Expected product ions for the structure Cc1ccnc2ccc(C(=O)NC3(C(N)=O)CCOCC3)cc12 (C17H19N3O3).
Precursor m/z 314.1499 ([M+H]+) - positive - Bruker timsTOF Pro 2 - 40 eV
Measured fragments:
143.0735:6 C10H9N+,
186.0918:5,
187.0877:5 C11H11N2O+,
211.1236:3 C14H15N2+,
239.1189:100 C15H15N2O+,
251.1186:12 C16H15N2O+,
269.1292:66 C16H17N2O2+
CCS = 179.5
